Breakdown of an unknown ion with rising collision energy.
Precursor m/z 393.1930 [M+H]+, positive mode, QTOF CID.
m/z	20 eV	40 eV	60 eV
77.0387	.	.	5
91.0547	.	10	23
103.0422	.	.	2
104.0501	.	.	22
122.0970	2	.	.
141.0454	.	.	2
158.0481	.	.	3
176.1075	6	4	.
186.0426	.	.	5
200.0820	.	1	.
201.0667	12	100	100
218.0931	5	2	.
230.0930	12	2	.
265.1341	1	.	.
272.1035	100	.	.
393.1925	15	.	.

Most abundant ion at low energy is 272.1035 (C14H14N3O3+); at high energy it is 201.0667 (C11H9N2O2+).
FORMULA: C22H24N4O3
SMILES: COc1cn(-c2ccccc2)nc1C(=O)NCCC(=O)N(C)Cc1ccccc1
